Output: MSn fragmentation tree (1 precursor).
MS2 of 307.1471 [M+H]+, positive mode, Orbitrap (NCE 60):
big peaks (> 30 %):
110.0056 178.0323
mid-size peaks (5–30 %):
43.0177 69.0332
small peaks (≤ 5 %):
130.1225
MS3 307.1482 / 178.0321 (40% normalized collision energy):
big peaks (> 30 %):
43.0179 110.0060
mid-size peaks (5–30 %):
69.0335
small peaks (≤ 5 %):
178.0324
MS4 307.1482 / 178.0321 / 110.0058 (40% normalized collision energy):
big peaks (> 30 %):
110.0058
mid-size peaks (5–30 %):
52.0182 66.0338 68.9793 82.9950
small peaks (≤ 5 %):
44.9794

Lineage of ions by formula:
C16H23N2O2S+, minus C7H15NO gives C9H8NOS+
formula	C16H22N2O2S
smiles	Cc1oc(-c2cccs2)nc1CN1CCCC(CCO)C1
